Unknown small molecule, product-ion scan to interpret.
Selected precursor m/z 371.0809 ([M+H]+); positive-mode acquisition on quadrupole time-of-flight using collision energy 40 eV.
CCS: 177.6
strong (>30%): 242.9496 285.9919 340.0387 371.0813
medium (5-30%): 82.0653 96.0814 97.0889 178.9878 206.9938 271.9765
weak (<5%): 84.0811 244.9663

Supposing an [M+H]+ ion, M works out to 371.0809 - 1.0073 = 370.0736 Da.
Accurate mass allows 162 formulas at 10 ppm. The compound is C14H18ClF3N2O2S (+1.8 ppm, 5 rings plus double bonds).
Can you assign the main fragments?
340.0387 C13H14ClF3NO2S+, loss of methylamine (CH5N)
285.9919 C9H8ClF3NO2S+, loss of C5H11N
271.9765 C8H6ClF3NO2S+, loss of C6H13N
242.9496 C7H3ClF3O2S+, loss of C7H16N2
97.0889 C6H11N+, loss of C8H8ClF3NO2S
96.0814 C6H10N+, loss of C8H9ClF3NO2S
82.0653 C5H8N+, loss of C9H11ClF3NO2S
Substructures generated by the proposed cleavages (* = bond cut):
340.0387 *CC1CCCN(S(=O)(=O)c2ccc(C(F)(F)F)cc2Cl)C1
242.9496 *S(=O)(=O)c1ccc(C(F)(F)F)cc1Cl
97.0889 *CC1CCCN(*)C1
96.0814 *CC1CCCN(*)C1
This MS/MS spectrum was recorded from CNCC1CCCN(S(=O)(=O)c2ccc(C(F)(F)F)cc2Cl)C1, which has the formula C14H18ClF3N2O2S.
